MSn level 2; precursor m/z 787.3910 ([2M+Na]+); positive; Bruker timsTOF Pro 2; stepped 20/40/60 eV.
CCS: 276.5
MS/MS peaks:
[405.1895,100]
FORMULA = C21H26N4O3
